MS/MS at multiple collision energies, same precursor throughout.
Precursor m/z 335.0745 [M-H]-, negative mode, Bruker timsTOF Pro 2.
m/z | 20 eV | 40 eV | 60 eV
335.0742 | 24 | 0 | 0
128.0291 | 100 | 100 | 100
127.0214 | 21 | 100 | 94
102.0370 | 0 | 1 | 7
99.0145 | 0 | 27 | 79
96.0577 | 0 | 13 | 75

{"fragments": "128.0291 C4H6N3S-; 99.0145 C4H5NS-; 96.0577 C4H6N3-", "formula": "C15H17ClN4OS", "smiles": "CCc1nnc(SC2CCCN(c3ccccc3Cl)C2=O)[nH]1"}
